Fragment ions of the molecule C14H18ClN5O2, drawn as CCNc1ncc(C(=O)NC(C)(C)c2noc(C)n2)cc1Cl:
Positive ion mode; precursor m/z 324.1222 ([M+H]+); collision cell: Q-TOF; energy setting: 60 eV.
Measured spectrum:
Ion m/z | rel. int.
72.985 | 7
93.045 | 9
99.995 | 48
111.996 | 15
118.053 | 4
127.006 | 100
129.022 | 19
141.046 | 7
142.030 | 8
153.022 | 5
155.002 | 68
155.038 | 10
156.045 | 8
159.056 | 4
169.041 | 5
170.025 | 4
171.032 | 6
172.028 | 19
183.033 | 32
196.028 | 14
Collision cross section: 183.8
